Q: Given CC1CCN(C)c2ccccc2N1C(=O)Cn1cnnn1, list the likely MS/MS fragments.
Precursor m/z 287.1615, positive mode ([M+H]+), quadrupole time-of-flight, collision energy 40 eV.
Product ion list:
119.0604 (26), 132.0681 (17), 133.0762 (100), 135.0923 (15), 145.0786 (33), 146.0833 (27), 147.0917 (57), 161.1057 (19), 171.0920 (15), 172.0909 (18), 173.1061 (13), 183.0917 (13)
CCS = 160.6
